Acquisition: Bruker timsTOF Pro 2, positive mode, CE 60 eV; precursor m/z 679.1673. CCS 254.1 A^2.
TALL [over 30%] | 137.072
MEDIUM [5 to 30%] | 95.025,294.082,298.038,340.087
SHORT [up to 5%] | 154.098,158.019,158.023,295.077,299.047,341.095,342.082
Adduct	[2M+H]+
Neutral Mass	339.0786
Formula	C15H15ClFN3O3
Smiles	CCCn1cc(C(=O)NC(C(=O)O)c2ccc(Cl)c(F)c2)cn1
